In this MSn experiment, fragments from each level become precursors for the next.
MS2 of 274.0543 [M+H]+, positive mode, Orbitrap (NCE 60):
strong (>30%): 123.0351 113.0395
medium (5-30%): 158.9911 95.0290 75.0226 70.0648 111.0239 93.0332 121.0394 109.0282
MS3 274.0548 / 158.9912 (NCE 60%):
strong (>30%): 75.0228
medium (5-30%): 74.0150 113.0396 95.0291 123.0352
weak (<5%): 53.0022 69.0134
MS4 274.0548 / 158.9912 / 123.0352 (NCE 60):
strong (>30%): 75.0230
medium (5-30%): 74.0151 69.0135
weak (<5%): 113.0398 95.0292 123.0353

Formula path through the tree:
C11H13FNO4S+, minus C5H9NO2 gives C6H4FO2S+
{"formula": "C11H12FNO4S", "smiles": "O=C(O)C1CCCN1S(=O)(=O)c1ccccc1F"}
